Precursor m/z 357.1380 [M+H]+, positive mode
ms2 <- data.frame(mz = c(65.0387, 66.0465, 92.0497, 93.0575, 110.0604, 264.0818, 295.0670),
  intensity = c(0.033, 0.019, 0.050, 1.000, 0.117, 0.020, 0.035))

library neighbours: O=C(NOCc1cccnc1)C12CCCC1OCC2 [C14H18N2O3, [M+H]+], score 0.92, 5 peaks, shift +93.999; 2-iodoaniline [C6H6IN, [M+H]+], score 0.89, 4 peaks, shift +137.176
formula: C18H20N4O2S
fragments: 93.0575 C6H7N+; 92.0497 C6H6N+
rdbe: 11
smiles: n1(C)c(=O)c2c(SCc3ccccn3)c(CCC)cnc2n(C)c1=O
instrument: Orbitrap ID-X
collision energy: 60% (normalized)
